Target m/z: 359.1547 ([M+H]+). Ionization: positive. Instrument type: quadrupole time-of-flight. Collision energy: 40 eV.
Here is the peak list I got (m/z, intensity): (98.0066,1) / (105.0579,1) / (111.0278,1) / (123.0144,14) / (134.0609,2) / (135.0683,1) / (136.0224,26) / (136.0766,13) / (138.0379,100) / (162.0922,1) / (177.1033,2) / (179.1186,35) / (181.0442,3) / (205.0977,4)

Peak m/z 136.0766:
C8H10NO+
How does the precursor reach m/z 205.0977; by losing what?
C7H10N2S
Proposed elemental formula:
C18H22N4O2S
Determine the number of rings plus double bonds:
10
Best-matching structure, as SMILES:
O=C(NC(c1nccs1)C1CC1)N1CCN(c2cccc(O)c2)CC1
Identified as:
N-[cyclopropyl(1,3-thiazol-2-yl)methyl]-4-(3-hydroxyphenyl)piperazine-1-carboxamide
